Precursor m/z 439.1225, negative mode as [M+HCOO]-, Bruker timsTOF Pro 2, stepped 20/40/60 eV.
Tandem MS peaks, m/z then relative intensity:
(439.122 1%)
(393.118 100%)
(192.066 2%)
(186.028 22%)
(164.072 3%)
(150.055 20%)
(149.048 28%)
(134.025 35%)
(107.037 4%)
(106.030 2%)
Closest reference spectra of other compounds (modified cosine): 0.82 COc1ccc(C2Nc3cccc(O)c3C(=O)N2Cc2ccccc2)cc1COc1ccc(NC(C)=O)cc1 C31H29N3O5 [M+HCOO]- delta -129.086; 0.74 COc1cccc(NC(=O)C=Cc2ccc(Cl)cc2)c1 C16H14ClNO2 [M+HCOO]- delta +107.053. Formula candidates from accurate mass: C18H17F3N4O3 (-2.5 ppm), C12H24F2N2O8S (+5.5 ppm), C14H21F2N4O5P (+6.4 ppm), C12H19F5N4O5 (-8.3 ppm); 167 CHNOPSFCl formulas within 10 ppm. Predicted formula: C18H17F3N4O3. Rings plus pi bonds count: 11. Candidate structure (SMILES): CC(=O)Nc1ccc(OCC(O)Cn2nc(C(F)(F)F)c3cnccc32)cc1.
